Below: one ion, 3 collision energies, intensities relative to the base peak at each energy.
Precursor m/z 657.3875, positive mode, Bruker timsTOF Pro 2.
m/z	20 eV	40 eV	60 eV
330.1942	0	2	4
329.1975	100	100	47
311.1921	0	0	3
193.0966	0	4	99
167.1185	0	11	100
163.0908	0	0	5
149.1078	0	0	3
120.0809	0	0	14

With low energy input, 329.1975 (C18H25N4O2+) is the prominent product ion; with high energy input, 167.1185 (C9H15N2O+) is.
Which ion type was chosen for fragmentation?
[2M+H]+
Formula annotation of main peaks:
329.1975 C18H25N4O2+, 193.0966 C10H13N2O2+, 167.1185 C9H15N2O+, 120.0809 C8H10N+
Which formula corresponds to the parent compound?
C18H24N4O2
Assigned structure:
C(NC(=O)C1CCCOC1c1nccn1C)c1cnc(C)cc1C
